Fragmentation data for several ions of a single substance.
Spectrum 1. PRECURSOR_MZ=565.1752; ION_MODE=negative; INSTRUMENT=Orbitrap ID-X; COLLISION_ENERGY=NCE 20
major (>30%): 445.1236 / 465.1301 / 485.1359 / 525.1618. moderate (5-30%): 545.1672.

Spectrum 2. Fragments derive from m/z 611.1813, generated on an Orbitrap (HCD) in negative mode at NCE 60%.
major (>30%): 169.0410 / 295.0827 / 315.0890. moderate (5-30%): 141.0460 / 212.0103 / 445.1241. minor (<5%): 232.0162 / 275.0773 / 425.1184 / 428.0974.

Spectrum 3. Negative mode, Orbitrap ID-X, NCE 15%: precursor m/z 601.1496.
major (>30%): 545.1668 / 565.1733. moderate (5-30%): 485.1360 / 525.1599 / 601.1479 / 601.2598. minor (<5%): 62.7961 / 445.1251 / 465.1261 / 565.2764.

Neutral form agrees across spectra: 566.1825 from 565.1752 as [M-H]-, 566.1831 from 611.1813 as [M+HCOO]-, 566.1802 from 601.1496 as [M+Cl]-.
FORMULA: C27H25F3N8OS
FRAGMENTS: from the [M+HCOO]- precursor, 295.0827 C13H13F2N4S-, 275.0773 C13H12FN4S-, 232.0162 C8H5F3N3S-, 169.0410 C10H5N2O-, 141.0460 C9H5N2-
SMILES: Oc1cc2c(cc1CN1CCC(Nc3ncnc4sc(CC(F)(F)F)cc34)CC1)cc(C#N)n2Cc1cn[nH]c1
